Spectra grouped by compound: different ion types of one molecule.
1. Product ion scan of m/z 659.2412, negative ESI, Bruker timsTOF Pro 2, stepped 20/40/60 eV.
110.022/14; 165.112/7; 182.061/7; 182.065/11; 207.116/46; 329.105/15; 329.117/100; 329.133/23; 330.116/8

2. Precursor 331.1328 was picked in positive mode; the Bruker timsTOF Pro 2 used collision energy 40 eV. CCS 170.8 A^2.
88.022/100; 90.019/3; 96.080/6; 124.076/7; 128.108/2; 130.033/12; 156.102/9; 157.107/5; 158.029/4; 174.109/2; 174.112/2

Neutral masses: 330.1242 from 659.2412 as [2M-H]-; 330.1255 from 331.1328 as [M+H]+.
Question: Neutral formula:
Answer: C14H22N2O5S
Question: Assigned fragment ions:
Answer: from the [M+H]+ precursor, 156.102 C8H14NO2+, 130.033 C5H8NOS+, 124.076 C7H10NO+, 96.080 C6H10N+, 88.022 C3H6NS+
Question: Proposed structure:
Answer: COCC1(C(=O)O)CCN(C(=O)C2CSCN2C(C)=O)CC1
Question: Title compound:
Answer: 1-(3-acetyl-1,3-thiazolidine-4-carbonyl)-4-(methoxymethyl)piperidine-4-carboxylic acid
